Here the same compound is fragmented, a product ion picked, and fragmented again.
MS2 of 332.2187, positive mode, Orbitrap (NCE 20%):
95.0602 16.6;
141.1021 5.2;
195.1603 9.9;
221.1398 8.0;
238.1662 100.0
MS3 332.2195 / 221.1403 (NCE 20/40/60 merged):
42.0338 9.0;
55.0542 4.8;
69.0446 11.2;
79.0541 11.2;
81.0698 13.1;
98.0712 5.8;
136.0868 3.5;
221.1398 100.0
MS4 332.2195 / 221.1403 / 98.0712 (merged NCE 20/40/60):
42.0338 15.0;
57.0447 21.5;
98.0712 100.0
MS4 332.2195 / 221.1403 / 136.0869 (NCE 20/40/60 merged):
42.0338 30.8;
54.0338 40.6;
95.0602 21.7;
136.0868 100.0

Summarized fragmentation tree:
C16H26N7O+, minus C5H9N3 gives C11H17N4O+, minus C7H9NO gives C4H8N3+
C16H26N7O+, minus C5H9N3 gives C11H17N4O+, minus C4H7NO gives C7H10N3+
Question: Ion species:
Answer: [M+H]+
Question: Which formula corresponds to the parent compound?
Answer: C16H25N7O
Question: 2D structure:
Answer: Cc1nc(C)n(CC2CCCN(C(=O)NC(C)c3cn[nH]c3)C2)n1
